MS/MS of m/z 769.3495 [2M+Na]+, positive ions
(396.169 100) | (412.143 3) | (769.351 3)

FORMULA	C23H23N3O2
PRECURSOR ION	C46H46N6NaO4+
FRAGMENTS	396.169 C23H23N3NaO2+
INSTRUMENT	Bruker timsTOF Pro 2
COLLISION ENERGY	20 eV
CCS	269.4
